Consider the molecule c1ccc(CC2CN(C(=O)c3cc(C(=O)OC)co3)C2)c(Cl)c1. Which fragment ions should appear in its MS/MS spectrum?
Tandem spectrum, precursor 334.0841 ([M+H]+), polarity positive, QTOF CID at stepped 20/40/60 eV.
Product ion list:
**LARGE (>30%)** 153.019 334.085 125.016
**MEDIUM (5-30%)** 92.998 130.078 120.993 165.047 129.070 182.046 85.029 128.062 115.055
**SMALL (<5%)** 89.039 170.046 127.054 99.000
CCS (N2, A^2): 177.8
